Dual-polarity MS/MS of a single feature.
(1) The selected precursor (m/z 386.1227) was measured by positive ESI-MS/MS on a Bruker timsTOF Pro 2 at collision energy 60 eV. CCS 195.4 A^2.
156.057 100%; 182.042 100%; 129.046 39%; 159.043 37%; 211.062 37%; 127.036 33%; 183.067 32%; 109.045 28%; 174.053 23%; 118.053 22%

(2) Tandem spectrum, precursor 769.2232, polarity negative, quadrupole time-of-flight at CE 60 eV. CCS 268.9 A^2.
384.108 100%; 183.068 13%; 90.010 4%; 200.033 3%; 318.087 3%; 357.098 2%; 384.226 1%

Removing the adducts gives 385.1154 from 386.1227 as [M+H]+; 385.1152 from 769.2232 as [2M-H]-.
{"formula": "C19H14F3N5O", "fragments": "from the [2M-H]- precursor, 384.108 C19H13F3N5O-; 200.033 C9H5F3NO-; 183.068 C10H7N4-; 90.010 C4N3-", "name": "4-(5-amino-4-cyano-1H-pyrazol-1-yl)-N-[3-methyl-5-(trifluoromethyl)phenyl]benzamide", "smiles": "Cc1cc(NC(=O)c2ccc(-n3ncc(C#N)c3N)cc2)cc(C(F)(F)F)c1"}
